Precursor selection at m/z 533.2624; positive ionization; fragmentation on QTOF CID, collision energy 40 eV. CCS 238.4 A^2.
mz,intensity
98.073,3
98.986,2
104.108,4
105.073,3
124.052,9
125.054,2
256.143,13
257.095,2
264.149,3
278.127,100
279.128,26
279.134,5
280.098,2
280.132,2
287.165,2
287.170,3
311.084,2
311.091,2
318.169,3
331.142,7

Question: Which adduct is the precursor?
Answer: [2M+Na]+
Question: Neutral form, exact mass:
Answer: 255.1372
Question: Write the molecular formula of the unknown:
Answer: C15H17N3O
Question: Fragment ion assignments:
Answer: 278.127 C15H17N3NaO+, 124.052 C5H6N3O+
Question: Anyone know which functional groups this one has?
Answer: amide; benzene ring; pyrazole
Question: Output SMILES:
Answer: N(C(=O)CC1CC1c1ccccc1)c1cc(C)n[nH]1
